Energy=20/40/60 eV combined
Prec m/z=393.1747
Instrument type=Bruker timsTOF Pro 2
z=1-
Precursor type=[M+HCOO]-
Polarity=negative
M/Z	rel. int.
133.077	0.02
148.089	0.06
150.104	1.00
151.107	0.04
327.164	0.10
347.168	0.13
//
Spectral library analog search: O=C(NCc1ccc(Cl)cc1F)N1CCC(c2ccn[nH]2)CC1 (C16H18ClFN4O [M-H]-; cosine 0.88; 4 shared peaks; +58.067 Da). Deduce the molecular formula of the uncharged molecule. C18H22F2N4O. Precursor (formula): C19H23F2N4O3-. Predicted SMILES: C(NC(=O)N1CCC(c2ccn[nH]2)CC1)C(C)c1ccc(F)cc1F.
